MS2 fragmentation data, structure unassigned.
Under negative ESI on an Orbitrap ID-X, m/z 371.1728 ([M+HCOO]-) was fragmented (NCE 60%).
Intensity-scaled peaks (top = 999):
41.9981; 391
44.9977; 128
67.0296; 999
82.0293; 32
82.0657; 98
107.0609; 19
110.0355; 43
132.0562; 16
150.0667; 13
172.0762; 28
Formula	C18H22N4O2
Groups	amide; lactam; benzene ring; pyrazole
Smiles	CC(C)n1nccc1C(=O)NC1CCC(=O)NC1c1ccccc1
